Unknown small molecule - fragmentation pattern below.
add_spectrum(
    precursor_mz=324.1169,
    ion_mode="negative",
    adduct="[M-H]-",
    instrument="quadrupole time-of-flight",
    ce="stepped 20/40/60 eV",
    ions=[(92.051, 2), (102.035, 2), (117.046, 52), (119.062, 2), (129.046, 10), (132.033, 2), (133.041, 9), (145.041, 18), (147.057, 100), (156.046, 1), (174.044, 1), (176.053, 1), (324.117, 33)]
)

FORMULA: C15H17F2N3O3
RDBE: 8
SMILES: O=C1CN(C(=O)CN2CC(F)(F)CC2CO)c2ccccc2N1
